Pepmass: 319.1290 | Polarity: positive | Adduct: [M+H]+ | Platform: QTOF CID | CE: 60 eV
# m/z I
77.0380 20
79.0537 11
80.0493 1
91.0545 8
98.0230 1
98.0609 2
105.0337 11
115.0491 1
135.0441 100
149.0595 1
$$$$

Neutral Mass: 318.1216
Precursor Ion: C16H19N2O5+
Fragments: 135.0441 C8H7O2+, 105.0337 C7H5O+, 91.0545 C7H7+, 79.0537 C6H7+, 77.0380 C6H5+
Diagnostic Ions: 135.0441 = methylenedioxybenzyl or methoxybenzoyl, 91.0545 = benzyl/tropylium, 77.0380 = phenyl
Formula: C16H18N2O5
Rdbe: 9
Groups: amide; imide; benzene ring
Smiles: CCN(C(=O)CCc1ccc2c(c1)OCO2)C1CC(=O)NC1=O
Name: 3-(1,3-dioxaindan-5-yl)-N-(2,5-dioxopyrrolidin-3-yl)-N-ethylpropanamide
